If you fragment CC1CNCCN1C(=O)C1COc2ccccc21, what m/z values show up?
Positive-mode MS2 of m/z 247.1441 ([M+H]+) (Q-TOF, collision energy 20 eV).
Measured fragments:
84.0814; 2.3 (C5H10N+) / 91.0547; 11.8 (C7H7+) / 99.0921; 3.6 (C5H11N2+) / 101.1077; 84.6 (C5H13N2+) / 119.0495; 100.0 (C8H7O+) / 190.0867; 31.7 (C11H12NO2+) / 204.1023; 7.5 (C12H14NO2+) / 217.1340; 5.6 (C13H17N2O+) / 230.1180; 10.6 (C14H16NO2+) / 247.1443; 94.3 (C14H19N2O2+)
